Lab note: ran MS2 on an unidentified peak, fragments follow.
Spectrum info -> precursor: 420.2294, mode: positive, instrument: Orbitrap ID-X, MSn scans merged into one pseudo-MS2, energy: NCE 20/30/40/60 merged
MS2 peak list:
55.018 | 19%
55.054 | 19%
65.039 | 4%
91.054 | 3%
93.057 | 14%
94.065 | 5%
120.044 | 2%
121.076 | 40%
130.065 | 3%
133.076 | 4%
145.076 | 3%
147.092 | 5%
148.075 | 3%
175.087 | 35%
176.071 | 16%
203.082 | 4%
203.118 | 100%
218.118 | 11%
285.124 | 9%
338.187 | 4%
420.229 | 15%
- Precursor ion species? [M+H]+
- Neutral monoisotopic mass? 419.2209
- Which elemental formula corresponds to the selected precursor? C25H30N3O3+
- Assign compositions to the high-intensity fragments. 203.118 C12H15N2O+; 175.087 C10H11N2O+; 121.076 C7H9N2+; 55.054 C4H7+; 55.018 C3H3O+
- Propose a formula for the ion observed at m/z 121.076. C7H9N2+
- What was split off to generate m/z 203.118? C13H15NO2
- State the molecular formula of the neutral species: C25H29N3O3
- RDBE: 13
- Which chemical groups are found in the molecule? amide; lactam; benzene ring
- SMILES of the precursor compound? CC(C)c1ccc(NC(=O)C2CC(=O)N(c3cccc(NC(=O)C4CCC4)c3)C2)cc1
- Molecule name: 1-(3-CYCLOBUTANEAMIDOPHENYL)-5-OXO-N-[4-(PROPAN-2-YL)PHENYL]PYRROLIDINE-3-CARBOXAMIDE
